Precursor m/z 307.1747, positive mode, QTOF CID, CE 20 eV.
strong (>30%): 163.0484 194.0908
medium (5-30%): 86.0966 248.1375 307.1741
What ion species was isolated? [M+H]+. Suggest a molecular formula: C13H21F3N4O. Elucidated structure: C(N)(C(=O)N(C)Cc1cn(C)nc1C(F)(F)F)C(C)CC.
